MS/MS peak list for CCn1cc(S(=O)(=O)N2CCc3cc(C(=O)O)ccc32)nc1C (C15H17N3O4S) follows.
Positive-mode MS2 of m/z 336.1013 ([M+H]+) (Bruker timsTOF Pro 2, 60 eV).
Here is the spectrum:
{"peak_list": [[118.066, 100, "C8H8N+"], [144.045, 35, "C9H6NO+"], [162.056, 30, "C9H8NO2+"], [163.063, 20, "C9H9NO2+"], [91.055, 16, "C7H7+"], [146.060, 14, "C9H8NO+"], [117.058, 10, "C8H7N+"], [116.050, 8, "C8H6N+"]]}
